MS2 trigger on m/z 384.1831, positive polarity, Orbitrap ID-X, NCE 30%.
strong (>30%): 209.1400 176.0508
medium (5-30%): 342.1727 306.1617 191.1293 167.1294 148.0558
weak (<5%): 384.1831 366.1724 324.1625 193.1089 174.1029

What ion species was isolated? [M+H]+. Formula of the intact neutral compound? C20H22FN5O2. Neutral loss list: C2H2O (ketene) to 342.1727. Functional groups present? amide, benzene ring, indole, piperidine, pyrazole, aryl fluoride. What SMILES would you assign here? CC(=O)Nc1cn[nH]c1C1CCCN(C(=O)Cc2c[nH]c3cc(F)ccc23)C1.
